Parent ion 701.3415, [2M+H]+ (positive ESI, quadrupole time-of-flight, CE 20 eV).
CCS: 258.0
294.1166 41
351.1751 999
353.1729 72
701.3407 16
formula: C18H26N2O3S
smiles: CCCCS(=O)(=O)N(Cc1ccc(C(=O)NC2CC2)cc1)C1CC1
name: N-cyclopropyl-4-[(N-cyclopropylbutane-1-sulfonamido)methyl]benzamide
